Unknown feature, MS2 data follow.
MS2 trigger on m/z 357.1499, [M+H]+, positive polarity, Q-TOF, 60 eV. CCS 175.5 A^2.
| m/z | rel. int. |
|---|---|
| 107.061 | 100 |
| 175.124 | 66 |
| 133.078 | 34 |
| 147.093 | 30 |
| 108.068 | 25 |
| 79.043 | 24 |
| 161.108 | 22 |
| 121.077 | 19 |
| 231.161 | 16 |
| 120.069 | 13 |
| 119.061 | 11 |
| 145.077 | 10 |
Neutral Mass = 356.1419
Precursor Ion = C17H21N6OS+
Fragments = 175.124 C11H15N2+; 161.108 C10H13N2+; 147.093 C9H11N2+; 107.061 C6H7N2+; 79.043 C5H5N+
Formula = C17H20N6OS
Rdbe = 11
Groups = aniline nitrogen; pyridine; piperidine
Smiles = CN(CC1CCN(c2ccncc2)CC1)c1nnc(-c2ccon2)s1
Name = N-methyl-5-(1,2-oxazol-3-yl)-N-{[1-(pyridin-4-yl)piperidin-4-yl]methyl}-1,3,4-thiadiazol-2-amine
